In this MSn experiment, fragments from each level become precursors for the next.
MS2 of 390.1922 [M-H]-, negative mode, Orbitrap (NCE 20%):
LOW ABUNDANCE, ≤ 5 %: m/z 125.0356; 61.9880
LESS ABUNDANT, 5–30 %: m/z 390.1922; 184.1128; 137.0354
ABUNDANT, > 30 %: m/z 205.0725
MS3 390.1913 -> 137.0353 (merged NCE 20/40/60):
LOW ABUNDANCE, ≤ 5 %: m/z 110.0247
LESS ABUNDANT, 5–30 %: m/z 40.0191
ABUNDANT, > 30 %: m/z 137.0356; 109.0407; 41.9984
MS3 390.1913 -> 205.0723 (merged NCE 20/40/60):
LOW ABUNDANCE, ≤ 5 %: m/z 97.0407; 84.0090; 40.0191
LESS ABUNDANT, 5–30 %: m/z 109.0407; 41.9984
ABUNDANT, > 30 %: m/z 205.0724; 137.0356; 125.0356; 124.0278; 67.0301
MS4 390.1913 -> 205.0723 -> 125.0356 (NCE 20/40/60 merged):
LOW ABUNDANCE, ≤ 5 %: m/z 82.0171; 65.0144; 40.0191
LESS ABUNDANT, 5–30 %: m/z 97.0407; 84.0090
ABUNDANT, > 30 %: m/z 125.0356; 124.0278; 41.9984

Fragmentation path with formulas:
C22H24N5O2- -(C16H19N3)-> C6H5N2O2-
C22H24N5O2- -(C13H15N)-> C9H9N4O2- -(C4H4N2)-> C5H5N2O2-
Question: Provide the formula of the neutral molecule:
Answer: C22H25N5O2
Question: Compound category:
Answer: Pyrroloindoles
Question: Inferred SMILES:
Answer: N1C(=O)C2CC3(C(C)(C)C=C)c4ccccc4NC3N2C(=O)C1Cc1cnc[nH]1
Question: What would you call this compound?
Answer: 3,12-Dihydroroquefortine
